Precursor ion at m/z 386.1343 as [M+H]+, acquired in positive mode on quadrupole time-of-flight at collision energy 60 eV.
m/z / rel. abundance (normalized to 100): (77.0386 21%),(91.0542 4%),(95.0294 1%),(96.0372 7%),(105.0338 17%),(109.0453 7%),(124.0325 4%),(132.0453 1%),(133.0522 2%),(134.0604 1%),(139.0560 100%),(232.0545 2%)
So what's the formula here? C20H20FN3O2S
Give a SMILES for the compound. C=CCn1c(SCc2ccc(OC)c(F)c2)nnc1-c1ccccc1OC
What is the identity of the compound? 3-{[(3-fluoro-4-methoxyphenyl)methyl]sulfanyl}-5-(2-methoxyphenyl)-4-(prop-2-en-1-yl)-4H-1,2,4-triazole
